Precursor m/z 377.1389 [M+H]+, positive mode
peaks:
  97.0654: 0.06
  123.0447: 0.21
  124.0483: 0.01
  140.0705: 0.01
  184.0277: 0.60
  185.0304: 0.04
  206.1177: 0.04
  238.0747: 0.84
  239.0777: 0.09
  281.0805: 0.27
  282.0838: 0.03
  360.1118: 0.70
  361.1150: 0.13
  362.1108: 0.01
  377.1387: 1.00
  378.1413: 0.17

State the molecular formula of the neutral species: C18H21ClN4O3
Annotate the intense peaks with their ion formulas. 360.1118 C18H19ClN3O3+, 281.0805 C12H14ClN4O2+, 238.0747 C11H13ClN3O+, 206.1177 C12H16NO2+, 184.0277 C7H7ClN3O+, 123.0447 C7H7O2+, 97.0654 C6H9O+
Detected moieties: amide; pyridine; piperidine; furan; aryl chloride
Resolved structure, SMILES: Cc1cc(C)c(C(=O)NC2CCN(c3ncc(C(N)=O)cc3Cl)CC2)o1
Instrument: Bruker timsTOF Pro 2
Energy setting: 20 eV
CCS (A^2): 191.9
